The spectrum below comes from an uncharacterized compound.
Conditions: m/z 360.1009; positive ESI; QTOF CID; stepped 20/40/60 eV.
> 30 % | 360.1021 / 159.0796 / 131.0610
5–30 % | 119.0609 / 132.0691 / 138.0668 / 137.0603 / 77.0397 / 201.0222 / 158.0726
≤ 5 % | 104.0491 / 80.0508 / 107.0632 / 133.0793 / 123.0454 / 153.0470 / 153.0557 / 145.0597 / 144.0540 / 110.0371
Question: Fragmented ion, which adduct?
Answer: [M+H]+
Question: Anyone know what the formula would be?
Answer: C17H17N3O4S
Question: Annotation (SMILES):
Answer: COc1ccc(S(=O)(=O)Nc2cccc(-n3cccn3)c2)cc1OC
